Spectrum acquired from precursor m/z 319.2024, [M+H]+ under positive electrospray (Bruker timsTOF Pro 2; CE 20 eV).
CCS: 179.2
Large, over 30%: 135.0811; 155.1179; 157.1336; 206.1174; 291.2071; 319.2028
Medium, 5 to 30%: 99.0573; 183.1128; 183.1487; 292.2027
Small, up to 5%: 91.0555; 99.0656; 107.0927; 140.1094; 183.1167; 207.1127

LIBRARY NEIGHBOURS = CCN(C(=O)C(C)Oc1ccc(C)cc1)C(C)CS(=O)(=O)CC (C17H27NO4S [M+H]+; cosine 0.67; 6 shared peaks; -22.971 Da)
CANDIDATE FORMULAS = C18H26N2O3 (+2.5 ppm), C16H23FN6 (-5.3 ppm), C12H27N6O2P (+5.7 ppm); 17 CHNOPSFCl formulas within 10 ppm
FORMULA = C18H26N2O3
FRAGMENTS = 291.2071 C17H27N2O2+; 206.1174 C12H16NO2+; 157.1336 C8H17N2O+; 155.1179 C8H15N2O+; 135.0811 C9H11O+
NAME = 3-butyl-4-[2-(3-methylphenoxy)propanoyl]piperazin-2-one
SMILES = C(C)(Oc1cccc(C)c1)C(=O)N1CCNC(=O)C1CCCC
